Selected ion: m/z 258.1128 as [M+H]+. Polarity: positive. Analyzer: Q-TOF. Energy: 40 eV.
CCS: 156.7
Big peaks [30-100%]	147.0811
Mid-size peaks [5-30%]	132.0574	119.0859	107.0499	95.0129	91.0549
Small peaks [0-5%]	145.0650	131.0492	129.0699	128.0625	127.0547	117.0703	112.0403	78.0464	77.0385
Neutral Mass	257.1052
Precursor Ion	C15H16NO3+
Diagnostic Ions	91.0549 = benzyl/tropylium
Formula	C15H15NO3
Rdbe	9
Groups	amide; phenol; benzene ring; furan
Name	N-(5-hydroxy-1,2,3,4-tetrahydronaphthalen-1-yl)furan-3-carboxamide
Smiles	O=C(NC1CCCc2c(O)cccc21)c1ccoc1
